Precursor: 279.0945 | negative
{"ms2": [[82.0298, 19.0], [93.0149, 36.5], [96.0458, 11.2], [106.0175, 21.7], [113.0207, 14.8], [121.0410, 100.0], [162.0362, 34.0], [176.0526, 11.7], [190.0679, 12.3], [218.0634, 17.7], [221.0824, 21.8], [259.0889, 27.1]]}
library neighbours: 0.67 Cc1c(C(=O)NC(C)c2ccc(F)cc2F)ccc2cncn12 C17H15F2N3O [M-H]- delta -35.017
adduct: [M-H]-
formula: C14H14F2N2O2
fragments: 259.0889 C14H12FN2O2-; 162.0362 C9H5FNO-; 121.0410 C6H5N2O-; 106.0175 C5H2N2O-; 93.0149 C6H2F-
smiles: C(C)(NC(=O)c1c(C)noc1C)c1ccc(F)cc1F
instrument: Bruker timsTOF Pro 2
collision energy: stepped 20/40/60 eV
ccs: 172.2
